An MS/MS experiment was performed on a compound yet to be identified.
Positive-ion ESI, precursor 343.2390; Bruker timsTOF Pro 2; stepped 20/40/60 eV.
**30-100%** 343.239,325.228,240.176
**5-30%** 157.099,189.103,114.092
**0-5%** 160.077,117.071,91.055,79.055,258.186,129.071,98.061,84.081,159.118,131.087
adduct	[M+H]+
neutral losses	H2O (water) to 325.228
diagnostic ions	84.081 = tetrahydropyridinium (piperidine type)
formula	C21H30N2O2
rdbe	8
smiles	O=C1CCCN1C1CCCN(CC2(O)C3C4CC5C6CC(C53)C2C64)C1
